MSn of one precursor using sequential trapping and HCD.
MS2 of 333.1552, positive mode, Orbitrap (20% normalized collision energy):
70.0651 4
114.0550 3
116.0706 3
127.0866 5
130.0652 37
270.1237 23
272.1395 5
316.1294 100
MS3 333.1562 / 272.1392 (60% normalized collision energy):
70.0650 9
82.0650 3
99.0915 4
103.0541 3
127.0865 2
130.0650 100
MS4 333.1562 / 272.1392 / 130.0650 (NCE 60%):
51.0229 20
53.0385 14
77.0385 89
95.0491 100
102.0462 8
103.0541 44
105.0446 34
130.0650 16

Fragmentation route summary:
C16H21N4O4+, minus CH3NO2 gives C15H18N3O2+, minus C6H10N2O2 gives C9H8N+
{"adduct": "[M+H]+", "formula": "C16H20N4O4", "class": "Amino acids, peptides, and analogues", "smiles": "C(C(=O)NC(CCCNC(N)=O)C(=O)O)n1ccc2ccccc21", "name": "EiM08-11096"}
